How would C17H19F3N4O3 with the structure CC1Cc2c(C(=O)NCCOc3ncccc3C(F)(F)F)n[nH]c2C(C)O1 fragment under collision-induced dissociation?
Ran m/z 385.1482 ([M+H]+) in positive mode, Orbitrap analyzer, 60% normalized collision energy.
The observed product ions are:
178.098 100 C9H12N3O+
134.071 47 C7H8N3+
197.092 28
222.124 24 C11H16N3O2+
153.066 15 C7H9N2O2+
135.055 14 C7H7N2O+
45.034 6 C2H5O+
106.040 3 C5H4N3+
66.034 3 C4H4N+
67.018 2
